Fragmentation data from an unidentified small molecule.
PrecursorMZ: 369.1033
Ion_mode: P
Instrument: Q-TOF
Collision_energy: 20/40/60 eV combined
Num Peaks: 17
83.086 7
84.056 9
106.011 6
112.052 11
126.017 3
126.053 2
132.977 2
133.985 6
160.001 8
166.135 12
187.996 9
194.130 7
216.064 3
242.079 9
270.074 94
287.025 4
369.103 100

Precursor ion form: [M+H]+. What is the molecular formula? C13H19F3N4OS2. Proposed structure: CC(Sc1nnc(NC2CCCCC2)s1)C(=O)NCC(F)(F)F.
